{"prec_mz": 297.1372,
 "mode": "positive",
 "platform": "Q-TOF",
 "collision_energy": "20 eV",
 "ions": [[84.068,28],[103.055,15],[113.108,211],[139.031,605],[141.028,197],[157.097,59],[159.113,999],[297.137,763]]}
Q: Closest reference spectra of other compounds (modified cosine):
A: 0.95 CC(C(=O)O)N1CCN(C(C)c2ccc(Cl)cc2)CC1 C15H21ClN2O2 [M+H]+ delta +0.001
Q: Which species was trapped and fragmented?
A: [M+H]+
Q: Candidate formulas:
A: C15H21ClN2O2 (+2.6 ppm), C16H16N4O2 (+8.8 ppm), C10H19ClF2N6 (-9.6 ppm); 29 CHNOPSFCl formulas within 10 ppm
Q: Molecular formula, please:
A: C15H21ClN2O2
Q: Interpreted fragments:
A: 159.113 C7H15N2O2+; 157.097 C7H13N2O2+; 139.031 C8H8Cl+; 113.108 C6H13N2+
Q: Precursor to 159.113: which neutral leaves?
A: C8H7Cl
Q: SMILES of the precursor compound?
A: CC(C(=O)O)N1CCN(C(C)c2ccccc2Cl)CC1
